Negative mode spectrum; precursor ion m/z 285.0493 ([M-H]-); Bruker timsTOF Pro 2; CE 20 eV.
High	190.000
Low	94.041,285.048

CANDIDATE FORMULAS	C10H11F5N2S (+0.9 ppm), C10H20ClO3PS (+2.3 ppm), C10H14N4O2S2 (+2.7 ppm), C8H19N2O3PS2 (-3.1 ppm), C9H10N4O7 (+5.7 ppm); 47 CHNOPSFCl formulas within 10 ppm
FORMULA	C10H14N4O2S2
SMILES	Cc1cc(S(=O)(=O)NC(C)c2nc[nH]n2)sc1C
